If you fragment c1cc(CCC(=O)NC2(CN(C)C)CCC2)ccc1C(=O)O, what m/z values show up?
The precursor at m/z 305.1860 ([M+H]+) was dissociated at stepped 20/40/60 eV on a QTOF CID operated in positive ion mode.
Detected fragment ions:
77.039 3 C6H5+
79.055 2 C6H7+
84.082 40 C5H10N+
103.055 5 C8H7+
105.071 7 C8H9+
107.050 6 C7H7O+
112.113 10 C7H14N+
131.050 7 C9H7O+
135.045 7 C8H7O2+
149.060 7 C9H9O2+
260.129 56 C15H18NO3+
305.187 100 C17H25N2O3+
